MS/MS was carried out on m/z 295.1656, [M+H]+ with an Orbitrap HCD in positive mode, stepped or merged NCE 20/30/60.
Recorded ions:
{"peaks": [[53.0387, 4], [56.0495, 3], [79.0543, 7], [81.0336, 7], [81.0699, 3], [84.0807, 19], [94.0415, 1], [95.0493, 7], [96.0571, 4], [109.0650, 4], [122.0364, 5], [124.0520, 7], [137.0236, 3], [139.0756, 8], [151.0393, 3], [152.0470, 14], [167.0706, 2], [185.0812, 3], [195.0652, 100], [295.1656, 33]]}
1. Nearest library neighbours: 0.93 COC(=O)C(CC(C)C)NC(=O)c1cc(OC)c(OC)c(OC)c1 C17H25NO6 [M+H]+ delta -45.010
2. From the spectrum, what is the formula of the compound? C15H22N2O4
3. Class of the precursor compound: Phenol ethers / Anisoles
4. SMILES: COc1cc(C(=O)NC2CCCNC2)cc(OC)c1OC
5. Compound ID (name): troxipide
